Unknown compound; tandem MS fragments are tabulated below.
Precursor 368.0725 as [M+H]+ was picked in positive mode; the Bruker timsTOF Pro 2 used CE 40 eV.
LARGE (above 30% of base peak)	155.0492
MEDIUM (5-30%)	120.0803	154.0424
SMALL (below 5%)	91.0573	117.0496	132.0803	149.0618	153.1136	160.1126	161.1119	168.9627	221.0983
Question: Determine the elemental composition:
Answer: C17H18ClNO4S
Question: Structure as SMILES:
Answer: COC(=O)Cc1cccc(S(=O)(=O)N(C)c2ccc(C)c(Cl)c2)c1
